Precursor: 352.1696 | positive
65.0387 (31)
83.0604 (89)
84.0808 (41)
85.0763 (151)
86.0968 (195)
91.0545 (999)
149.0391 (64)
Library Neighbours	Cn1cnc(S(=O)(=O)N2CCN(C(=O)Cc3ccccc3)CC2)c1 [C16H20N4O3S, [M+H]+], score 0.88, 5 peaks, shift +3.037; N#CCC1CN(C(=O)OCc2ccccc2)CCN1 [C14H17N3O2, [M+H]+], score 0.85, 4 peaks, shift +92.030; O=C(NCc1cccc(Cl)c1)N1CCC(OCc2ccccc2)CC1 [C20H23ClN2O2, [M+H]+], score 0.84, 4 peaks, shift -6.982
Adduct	[M+H]+
Neutral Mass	351.1617
Candidate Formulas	C17H23ClFN5 (-0.8 ppm), C17H25N3O3S (+1.9 ppm), C11H25ClF3N5O2 (-7.3 ppm); 50 CHNOPSFCl formulas within 10 ppm
Formula	C17H25N3O3S
Precursor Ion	C17H26N3O3S+
Diagnostic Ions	91.0545 = benzyl/tropylium; 84.0808 = tetrahydropyridinium (piperidine type)
Smiles	O=C(Cc1ccccc1)N1CCN(S(=O)(=O)N2CCCCC2)CC1
Instrument	Bruker timsTOF Pro 2
Collision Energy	60 eV
Ccs	180.4
